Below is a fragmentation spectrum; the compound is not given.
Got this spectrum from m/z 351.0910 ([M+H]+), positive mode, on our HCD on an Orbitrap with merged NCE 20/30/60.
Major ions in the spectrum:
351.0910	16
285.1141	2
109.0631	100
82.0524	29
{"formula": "C18H14N4O2S", "groups": "nitrile, sulfonamide, benzene ring, pyridine", "smiles": "N#Cc1ccc(-c2ccc(S(=O)(=O)Nc3cccc(N)n3)cc2)cc1"}
